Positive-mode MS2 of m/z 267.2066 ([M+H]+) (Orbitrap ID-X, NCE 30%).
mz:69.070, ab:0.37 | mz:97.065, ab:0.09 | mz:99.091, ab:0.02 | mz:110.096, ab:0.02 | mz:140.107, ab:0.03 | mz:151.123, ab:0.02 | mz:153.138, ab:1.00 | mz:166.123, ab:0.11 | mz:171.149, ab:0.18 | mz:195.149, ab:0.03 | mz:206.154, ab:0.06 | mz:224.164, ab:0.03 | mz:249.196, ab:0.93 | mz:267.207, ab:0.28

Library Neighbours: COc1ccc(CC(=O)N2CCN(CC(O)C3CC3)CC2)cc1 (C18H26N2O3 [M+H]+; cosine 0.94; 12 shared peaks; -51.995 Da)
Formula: C15H26N2O2
Fragments: 249.196 C15H25N2O+; 171.149 C9H19N2O+; 166.123 C10H16NO+; 153.138 C9H17N2+; 69.070 C5H9+
Smiles: O=C(C1CCCC1)N1CCN(CC(O)C2CC2)CC1
